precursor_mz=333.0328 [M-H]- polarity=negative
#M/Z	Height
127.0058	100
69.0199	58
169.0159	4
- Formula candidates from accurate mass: C12H13Cl2FN4O2 (+0.4 ppm), C13H11ClN6OS (-0.8 ppm), C13H17Cl2N2O2P (-1.2 ppm), C16H12F2N2S2 (-2.8 ppm), C9H17F2N2O3PS2 (+4.3 ppm); 57 CHNOPSFCl formulas within 5 ppm
- Proposed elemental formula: C13H11ClN6OS
- Structure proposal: O=C(CC(c1ccsc1)n1cnnn1)Nc1ccc(Cl)cn1
- Instrument: Orbitrap ID-X
- Energy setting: NCE 20
